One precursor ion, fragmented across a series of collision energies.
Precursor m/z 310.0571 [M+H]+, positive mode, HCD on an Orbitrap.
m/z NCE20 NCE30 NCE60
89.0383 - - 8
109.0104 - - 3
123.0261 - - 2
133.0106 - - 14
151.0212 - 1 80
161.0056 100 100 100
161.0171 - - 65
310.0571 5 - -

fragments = 161.0056 C9H5OS+, 133.0106 C8H5S+
formula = C14H15NO3S2
smiles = CS(=O)(=O)C1CCN(C(=O)c2ccc3sccc3c2)C1
